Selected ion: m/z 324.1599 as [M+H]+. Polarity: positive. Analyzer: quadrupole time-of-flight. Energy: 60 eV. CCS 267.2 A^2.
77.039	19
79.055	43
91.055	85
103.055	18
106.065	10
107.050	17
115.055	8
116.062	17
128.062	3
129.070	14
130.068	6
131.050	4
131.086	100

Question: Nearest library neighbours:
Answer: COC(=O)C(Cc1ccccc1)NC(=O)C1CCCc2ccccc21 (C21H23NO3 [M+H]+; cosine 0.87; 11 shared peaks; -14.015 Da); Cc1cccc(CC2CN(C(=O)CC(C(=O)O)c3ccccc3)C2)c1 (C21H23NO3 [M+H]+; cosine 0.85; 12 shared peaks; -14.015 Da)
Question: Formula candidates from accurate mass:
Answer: C20H21NO3 (+1.5 ppm), C8H21F4N7S (+3.4 ppm), C10H22FN7O2S (-4.2 ppm), C14H23F2NO5 (-5.6 ppm); 33 CHNOPSFCl formulas within 10 ppm
Question: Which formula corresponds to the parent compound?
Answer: C20H21NO3
Question: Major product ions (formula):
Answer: 131.086 C10H11+, 91.055 C7H7+, 79.055 C6H7+
Question: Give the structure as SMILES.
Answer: O=C(O)CC(NC(=O)C1CCCc2ccccc21)c1ccccc1
Question: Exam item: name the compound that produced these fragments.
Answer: 3-phenyl-3-[(1,2,3,4-tetrahydronaphthalen-1-yl)formamido]propanoic acid
